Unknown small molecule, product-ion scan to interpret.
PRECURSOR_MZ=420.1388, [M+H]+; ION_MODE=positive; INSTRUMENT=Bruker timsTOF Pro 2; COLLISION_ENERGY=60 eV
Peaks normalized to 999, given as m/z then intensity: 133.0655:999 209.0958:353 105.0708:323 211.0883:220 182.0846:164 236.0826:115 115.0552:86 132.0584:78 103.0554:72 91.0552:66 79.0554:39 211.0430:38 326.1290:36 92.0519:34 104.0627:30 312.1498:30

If [M+H]+ is correct, the neutral compound is 420.1388 - 1.0073 = 419.1315 Da.
Within 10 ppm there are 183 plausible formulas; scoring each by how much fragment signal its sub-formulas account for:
C12H18FN9O7 +0.5 ppm, 100%
C18H16F3N7O2 -0.6 ppm, 100%
C23H21N3O3S +2.8 ppm, 100%
Peak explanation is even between C23H21N3O3S and C12H18FN9O7. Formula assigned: C23H21N3O3S (+2.8 ppm, RDBE 15).
So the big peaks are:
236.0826 C14H10N3O+, loss of C9H12O2S
209.0958 C15H13O+, loss of C8H9N3O2S
133.0655 C9H9O+, loss of C14H13N3O2S
115.0552 C9H7+, loss of C14H15N3O3S
105.0708 C8H9+, loss of C15H13N3O3S
Substructures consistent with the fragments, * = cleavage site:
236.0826 *C(=O)Nc1ccc(-c2nc3ccccc3[nH]2)cc1
133.0655 *C(=O)c1cc(*)ccc1CC
105.0708 *c1ccc(CC)c(*)c1
The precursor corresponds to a C23H21N3O3S species with structure c1(S(C)(=O)=O)ccc(CC)c(C(=O)Nc2ccc(-c3nc4ccccc4[nH]3)cc2)c1.
